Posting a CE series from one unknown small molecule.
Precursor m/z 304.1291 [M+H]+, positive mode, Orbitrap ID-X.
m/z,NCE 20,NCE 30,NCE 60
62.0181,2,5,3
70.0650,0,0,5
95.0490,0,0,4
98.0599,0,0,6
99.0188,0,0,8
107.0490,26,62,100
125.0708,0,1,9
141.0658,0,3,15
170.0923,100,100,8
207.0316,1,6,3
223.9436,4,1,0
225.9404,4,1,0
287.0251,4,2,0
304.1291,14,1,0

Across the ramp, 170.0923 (C7H12N3O2+) is the base peak at the low end and 107.0490 (C7H7O+) at the high end.
Which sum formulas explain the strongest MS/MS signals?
170.0923 C7H12N3O2+; 141.0658 C6H9N2O2+; 107.0490 C7H7O+
Write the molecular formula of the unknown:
C15H17N3O4
Inferred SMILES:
O=C1NC(=O)C2(CCCN(C(=O)Cc3ccc(O)cc3)C2)N1
